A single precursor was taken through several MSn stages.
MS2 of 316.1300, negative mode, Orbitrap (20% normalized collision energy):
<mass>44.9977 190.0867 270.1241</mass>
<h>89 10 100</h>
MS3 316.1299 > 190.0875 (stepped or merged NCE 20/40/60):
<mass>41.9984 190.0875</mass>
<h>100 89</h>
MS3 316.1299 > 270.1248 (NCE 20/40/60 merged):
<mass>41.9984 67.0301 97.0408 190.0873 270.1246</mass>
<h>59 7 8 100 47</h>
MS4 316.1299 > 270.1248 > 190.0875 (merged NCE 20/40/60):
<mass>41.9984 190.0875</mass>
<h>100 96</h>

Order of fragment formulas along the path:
C16H18N3O4- -(C5H6N2O2)-> C11H12NO2-
C16H18N3O4- -(CH2O2)-> C15H16N3O2- -(C4H4N2)-> C11H12NO2-
ADDUCT	[M+HCOO]-
FORMULA	C15H17N3O2
SMILES	CC1(C)COc2ccc(C(=O)NCc3ccn[nH]3)cc21
